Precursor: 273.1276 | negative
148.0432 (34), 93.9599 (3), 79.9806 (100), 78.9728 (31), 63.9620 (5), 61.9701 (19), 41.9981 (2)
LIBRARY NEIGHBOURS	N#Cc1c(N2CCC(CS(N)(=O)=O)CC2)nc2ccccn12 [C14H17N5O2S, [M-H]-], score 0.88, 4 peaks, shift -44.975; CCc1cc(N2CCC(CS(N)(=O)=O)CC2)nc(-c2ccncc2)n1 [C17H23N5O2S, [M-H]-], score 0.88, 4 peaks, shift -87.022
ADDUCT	[M-H]-
NEUTRAL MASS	274.1351
FORMULA	C12H22N2O3S
SMILES	O=C(NCC1CCCC1)NS(=O)(=O)C1CCCC1
INSTRUMENT	Orbitrap ID-X
COLLISION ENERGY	NCE 60
